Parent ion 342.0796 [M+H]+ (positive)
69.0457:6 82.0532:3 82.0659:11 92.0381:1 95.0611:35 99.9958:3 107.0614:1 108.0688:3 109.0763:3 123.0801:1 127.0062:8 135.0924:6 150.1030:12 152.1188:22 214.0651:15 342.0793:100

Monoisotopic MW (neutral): 341.0713. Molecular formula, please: C13H16ClN5O2S. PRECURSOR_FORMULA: C13H17ClN5O2S+. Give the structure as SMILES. Nc1ncc(Cl)cc1S(=O)(=O)N1CCC(c2ncc[nH]2)CC1. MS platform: Bruker timsTOF Pro 2. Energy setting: stepped 20/40/60 eV. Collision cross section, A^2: 175.7.
